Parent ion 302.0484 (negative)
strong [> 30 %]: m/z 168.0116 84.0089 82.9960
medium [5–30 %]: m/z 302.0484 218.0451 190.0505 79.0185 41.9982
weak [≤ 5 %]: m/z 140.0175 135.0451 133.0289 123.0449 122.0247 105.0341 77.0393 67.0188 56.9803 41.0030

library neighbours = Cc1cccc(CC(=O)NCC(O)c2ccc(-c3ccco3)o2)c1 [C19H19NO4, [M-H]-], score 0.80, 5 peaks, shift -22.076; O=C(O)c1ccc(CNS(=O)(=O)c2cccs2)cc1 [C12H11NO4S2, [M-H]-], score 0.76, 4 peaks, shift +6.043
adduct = [M-H]-
formula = C15H13NO4S
precursor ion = C15H12NO4S-
fragments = 168.0116 C7H6NO2S-; 84.0089 C3H2NO2-; 82.9960 C4H3S-
smiles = O=C(NCC(O)c1ccc(-c2ccco2)o1)c1cccs1
instrument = Orbitrap ID-X, MSn scans merged into one pseudo-MS2
collision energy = merged NCE 20/30/40/60
